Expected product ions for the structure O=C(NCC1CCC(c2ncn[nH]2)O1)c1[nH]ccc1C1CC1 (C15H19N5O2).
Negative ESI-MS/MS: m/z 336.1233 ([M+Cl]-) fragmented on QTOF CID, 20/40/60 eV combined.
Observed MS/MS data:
picco 106.0670: 5, picco 108.0571: 22, picco 149.0837: 4, picco 167.0939: 18, picco 193.0753: 3, picco 300.1466: 100
